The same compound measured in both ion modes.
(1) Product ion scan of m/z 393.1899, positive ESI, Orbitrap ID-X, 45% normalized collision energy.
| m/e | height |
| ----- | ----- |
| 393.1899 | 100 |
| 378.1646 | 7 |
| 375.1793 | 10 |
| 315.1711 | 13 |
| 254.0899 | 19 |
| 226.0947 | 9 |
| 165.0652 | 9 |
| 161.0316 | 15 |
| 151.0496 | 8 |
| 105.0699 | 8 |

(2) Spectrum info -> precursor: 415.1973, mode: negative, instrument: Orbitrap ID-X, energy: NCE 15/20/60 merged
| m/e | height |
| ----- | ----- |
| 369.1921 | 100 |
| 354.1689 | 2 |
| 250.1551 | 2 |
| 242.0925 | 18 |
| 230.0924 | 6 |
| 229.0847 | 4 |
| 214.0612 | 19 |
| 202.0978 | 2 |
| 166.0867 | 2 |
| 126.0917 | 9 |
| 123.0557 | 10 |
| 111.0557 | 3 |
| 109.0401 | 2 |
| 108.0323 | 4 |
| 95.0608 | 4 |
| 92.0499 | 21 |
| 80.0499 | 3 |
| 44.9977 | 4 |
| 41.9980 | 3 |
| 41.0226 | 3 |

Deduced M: 370.2007 from 393.1899 as [M+Na]+, 370.1991 from 415.1973 as [M+HCOO]-.
Best-fit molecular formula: C20H26N4O3. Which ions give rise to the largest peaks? from the [M+HCOO]- precursor, 369.1921 C20H25N4O3-; 242.0925 C13H12N3O2-; 214.0612 C11H8N3O2-; 123.0557 C6H7N2O-; 92.0499 C6H6N-. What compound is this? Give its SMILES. Cc1c(NC(=O)CNC(=O)C2CCCCC2)c(=O)n(-c2ccccc2)n1C.
